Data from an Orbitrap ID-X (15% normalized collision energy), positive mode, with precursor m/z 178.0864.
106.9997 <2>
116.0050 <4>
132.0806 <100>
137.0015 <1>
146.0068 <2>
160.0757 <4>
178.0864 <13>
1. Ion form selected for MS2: [M+H]+
2. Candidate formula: C10H11NO2
3. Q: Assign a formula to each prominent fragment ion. 160.0757 C10H10NO+, 132.0806 C9H10N+
4. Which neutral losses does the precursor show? H2O (water) to 160.0757; CH2O2 (formic acid (or H2O + CO)) to 132.0806
5. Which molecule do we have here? 1-(Phenylamino)cyclopropane-1-carboxylic acid
6. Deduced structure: O=C(O)C1(Nc2ccccc2)CC1
